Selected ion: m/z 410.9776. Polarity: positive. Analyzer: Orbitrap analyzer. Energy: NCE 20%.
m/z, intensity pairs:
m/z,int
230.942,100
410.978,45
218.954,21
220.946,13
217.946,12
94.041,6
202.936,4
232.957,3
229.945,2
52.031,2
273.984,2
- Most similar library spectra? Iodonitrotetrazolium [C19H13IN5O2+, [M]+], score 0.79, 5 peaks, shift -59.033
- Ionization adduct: [M+H]+
- Based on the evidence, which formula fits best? C14H11IN4OS
- Formula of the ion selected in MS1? C14H12IN4OS+
- Fragment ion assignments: 218.954 C6H6IN+, 217.946 C6H5IN+, 202.936 C6H4I+
- In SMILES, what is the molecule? CC(=O)c1nnc(-c2cccs2)n1Nc1ccc(I)cc1
